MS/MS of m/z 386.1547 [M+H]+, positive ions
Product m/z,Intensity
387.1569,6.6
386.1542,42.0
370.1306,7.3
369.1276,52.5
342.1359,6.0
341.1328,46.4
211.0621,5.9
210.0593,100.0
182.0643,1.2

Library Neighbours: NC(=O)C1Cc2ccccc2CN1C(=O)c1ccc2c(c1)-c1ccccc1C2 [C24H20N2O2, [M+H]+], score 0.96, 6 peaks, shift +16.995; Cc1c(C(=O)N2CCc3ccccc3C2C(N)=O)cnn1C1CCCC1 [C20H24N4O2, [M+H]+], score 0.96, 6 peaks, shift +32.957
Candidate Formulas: C20H23N3O3S (+3.7 ppm), C14H20FN7O5 (-9.3 ppm), C17H25Cl2N5O (+9.9 ppm); 103 CHNOPSFCl formulas within 10 ppm
Formula: C20H23N3O3S
Groups: amide; benzene ring; thiazole
Smiles: Cc1nc(C2CCCOC2)sc1C(=O)N1Cc2ccccc2CC1C(N)=O
Instrument: Bruker timsTOF Pro 2
Collision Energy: 20 eV
Ccs: 193.0
